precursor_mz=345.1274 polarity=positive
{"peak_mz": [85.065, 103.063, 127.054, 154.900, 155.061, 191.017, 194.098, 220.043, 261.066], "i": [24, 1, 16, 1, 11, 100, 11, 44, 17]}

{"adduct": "[M+H]+", "formula": "C18H20N2O3S", "fragments": "220.043 C11H10NO2S+; 191.017 C10H7O2S+; 85.065 C5H9O+", "smiles": "N#CCCN(C1CCOCC1)S(=O)(=O)c1ccc2ccccc2c1", "instrument": "Bruker timsTOF Pro 2", "collision_energy": "20 eV", "ccs": "187.0"}
